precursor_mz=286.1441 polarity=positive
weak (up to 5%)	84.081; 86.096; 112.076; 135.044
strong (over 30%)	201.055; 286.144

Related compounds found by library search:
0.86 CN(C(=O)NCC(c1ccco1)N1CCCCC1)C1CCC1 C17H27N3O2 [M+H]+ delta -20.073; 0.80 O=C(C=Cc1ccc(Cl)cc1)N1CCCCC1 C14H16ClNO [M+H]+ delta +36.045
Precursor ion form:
[M+H]+
Molecular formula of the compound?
C17H19NO3
Q: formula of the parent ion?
C17H20NO3+
Compute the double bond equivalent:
9
What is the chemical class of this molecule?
Alkaloids and derivatives
What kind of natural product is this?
Alkaloids; Lysine alkaloids
Structure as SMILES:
O=C(C=CC=Cc1ccc2c(c1)OCO2)N1CCCCC1
Name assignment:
piperine
Known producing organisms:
Piper nigrum, Piper longum and 15 more
MS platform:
Orbitrap ID-X
Energy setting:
NCE 20%
